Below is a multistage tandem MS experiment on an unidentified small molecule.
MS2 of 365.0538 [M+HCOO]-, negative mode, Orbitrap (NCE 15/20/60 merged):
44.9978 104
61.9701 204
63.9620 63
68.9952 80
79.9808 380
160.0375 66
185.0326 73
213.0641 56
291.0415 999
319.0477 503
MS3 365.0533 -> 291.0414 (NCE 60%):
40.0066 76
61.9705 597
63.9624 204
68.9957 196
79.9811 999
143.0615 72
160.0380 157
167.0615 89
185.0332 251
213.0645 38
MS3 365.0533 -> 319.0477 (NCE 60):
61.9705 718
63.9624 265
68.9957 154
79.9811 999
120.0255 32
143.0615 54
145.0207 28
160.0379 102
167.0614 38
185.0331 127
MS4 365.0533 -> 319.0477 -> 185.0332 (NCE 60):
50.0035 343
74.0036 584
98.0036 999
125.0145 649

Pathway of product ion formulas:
C12H12F3N4O4S- -(CH2O2)-> C11H10F3N4O2S-
FORMULA: C11H11F3N4O2S
SMILES: NS(=O)(=O)CCc1cn(-c2ccccc2C(F)(F)F)nn1
